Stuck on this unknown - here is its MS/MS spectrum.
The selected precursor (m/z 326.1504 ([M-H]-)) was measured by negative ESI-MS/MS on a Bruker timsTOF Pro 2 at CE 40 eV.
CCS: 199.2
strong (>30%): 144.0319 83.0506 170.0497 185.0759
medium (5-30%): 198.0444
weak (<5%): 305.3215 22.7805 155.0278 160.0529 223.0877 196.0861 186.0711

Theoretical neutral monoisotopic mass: 327.1583. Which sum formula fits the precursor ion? C18H20N3O3-. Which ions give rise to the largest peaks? 198.0444 C11H6N2O2-; 186.0711 C12H10O2-; 170.0497 C10H6N2O-; 160.0529 C8H6N3O-; 155.0278 C9H3N2O-; 83.0506 C5H7O-. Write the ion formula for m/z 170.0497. C10H6N2O-. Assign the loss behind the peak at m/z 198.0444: C7H14NO. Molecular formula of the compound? C18H21N3O3. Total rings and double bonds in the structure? 10. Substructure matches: amide, alcohol, benzene ring. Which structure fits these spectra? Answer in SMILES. O=C(NCC1(CO)CCC1)c1ccc(-c2nc(C3CC3)no2)cc1.
